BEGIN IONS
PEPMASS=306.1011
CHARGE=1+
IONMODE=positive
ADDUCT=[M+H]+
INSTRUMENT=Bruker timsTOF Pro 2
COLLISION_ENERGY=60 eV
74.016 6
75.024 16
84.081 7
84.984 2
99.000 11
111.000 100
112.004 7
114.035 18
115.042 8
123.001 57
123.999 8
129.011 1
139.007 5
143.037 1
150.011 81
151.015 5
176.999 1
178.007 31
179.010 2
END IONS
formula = C15H16ClN3O2
smiles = n1occ(C(=O)N2CCC(N)CC2)c1-c1ccc(Cl)cc1
